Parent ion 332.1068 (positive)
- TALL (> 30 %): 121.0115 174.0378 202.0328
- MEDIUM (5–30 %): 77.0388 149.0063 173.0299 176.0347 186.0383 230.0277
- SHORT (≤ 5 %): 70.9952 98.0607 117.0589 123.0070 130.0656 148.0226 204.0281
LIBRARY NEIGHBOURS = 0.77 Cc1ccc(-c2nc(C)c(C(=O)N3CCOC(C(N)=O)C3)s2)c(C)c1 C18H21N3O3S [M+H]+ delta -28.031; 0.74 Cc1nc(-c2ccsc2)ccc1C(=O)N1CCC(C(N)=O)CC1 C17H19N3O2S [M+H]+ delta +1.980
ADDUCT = [M+H]+
NEUTRAL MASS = 331.0991
CANDIDATE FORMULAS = C9H23ClN5O2PS (-1.0 ppm), C16H17N3O3S (+1.4 ppm), C14H14FN7S (-6.1 ppm), C13H19Cl2N5O (+8.6 ppm); 66 CHNOPSFCl formulas within 10 ppm
FORMULA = C16H17N3O3S
PRECURSOR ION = C16H18N3O3S+
DIAGNOSTIC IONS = 77.0388 = phenyl
SMILES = NC(=O)c1cc(-c2csc(CCN3CCCC3=O)n2)ccc1O
INSTRUMENT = Bruker timsTOF Pro 2
COLLISION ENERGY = 60 eV
CCS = 175.8
